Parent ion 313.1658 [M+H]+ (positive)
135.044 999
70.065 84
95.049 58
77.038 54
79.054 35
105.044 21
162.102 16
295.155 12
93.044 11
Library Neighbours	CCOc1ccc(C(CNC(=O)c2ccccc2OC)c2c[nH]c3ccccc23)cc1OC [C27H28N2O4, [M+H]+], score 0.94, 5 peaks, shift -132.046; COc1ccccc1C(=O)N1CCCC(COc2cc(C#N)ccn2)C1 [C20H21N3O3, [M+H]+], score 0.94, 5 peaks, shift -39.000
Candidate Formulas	C17H20N4O2 (-0.3 ppm), C17H28OS2 (+1.2 ppm), C12H21ClN8 (+2.4 ppm); 17 CHNOPSFCl formulas within 5 ppm
Formula	C17H20N4O2
Precursor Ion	C17H21N4O2+
Fragments	135.044 C8H7O2+; 95.049 C6H7O+; 79.054 C6H7+; 77.038 C6H5+; 70.065 C4H8N+
Diagnostic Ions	135.044 = methylenedioxybenzyl or methoxybenzoyl; 77.038 = phenyl; 70.065 = pyrrolinium (proline/pyrrolidine immonium)
Smiles	COc1ccccc1C(=O)NCc1nccc(N2CCCC2)n1
Instrument	Orbitrap ID-X
Collision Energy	NCE 60
